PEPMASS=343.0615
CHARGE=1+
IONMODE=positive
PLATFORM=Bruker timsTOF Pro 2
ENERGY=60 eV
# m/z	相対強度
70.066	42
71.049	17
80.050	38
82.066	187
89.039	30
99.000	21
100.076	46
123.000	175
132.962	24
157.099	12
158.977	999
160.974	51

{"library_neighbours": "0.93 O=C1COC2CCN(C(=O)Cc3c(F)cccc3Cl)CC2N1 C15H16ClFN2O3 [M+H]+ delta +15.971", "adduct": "[M+H]+", "formula": "C15H16Cl2N2O3", "rdbe": "8", "smiles": "O=C1COC2CCN(C(=O)Cc3ccc(Cl)c(Cl)c3)CC2N1"}
